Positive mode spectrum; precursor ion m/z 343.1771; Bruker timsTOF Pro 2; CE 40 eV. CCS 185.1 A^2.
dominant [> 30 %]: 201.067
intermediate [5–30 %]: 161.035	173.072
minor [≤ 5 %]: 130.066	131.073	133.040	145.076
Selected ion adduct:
[M+H]+
Monoisotopic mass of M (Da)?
342.1692
Which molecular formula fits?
C18H22N4O3
Putative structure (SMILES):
CCN1CCCN(C(=O)c2ccc3c(c2)[nH]c(=O)n3C2CC2)CC1=O
